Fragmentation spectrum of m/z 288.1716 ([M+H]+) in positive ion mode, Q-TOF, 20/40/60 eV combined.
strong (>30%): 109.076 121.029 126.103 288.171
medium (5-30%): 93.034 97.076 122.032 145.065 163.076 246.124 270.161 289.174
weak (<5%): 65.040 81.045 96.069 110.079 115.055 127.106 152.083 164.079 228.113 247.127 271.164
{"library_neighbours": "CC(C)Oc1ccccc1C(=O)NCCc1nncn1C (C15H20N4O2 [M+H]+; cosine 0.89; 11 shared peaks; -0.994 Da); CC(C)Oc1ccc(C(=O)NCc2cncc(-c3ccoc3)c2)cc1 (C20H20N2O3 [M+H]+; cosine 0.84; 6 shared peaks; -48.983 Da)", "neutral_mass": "287.1634", "candidate_formulas": "C9H21N9S (+0.9 ppm), C16H21N3O2 (+3.3 ppm), C11H22ClN7 (+6.3 ppm); 15 CHNOPSFCl formulas within 10 ppm", "formula": "C16H21N3O2", "neutral_losses": "C3H6 (propene) to 246.124", "smiles": "CC(C)Oc1ccccc1C(=O)NCCc1nccn1C"}
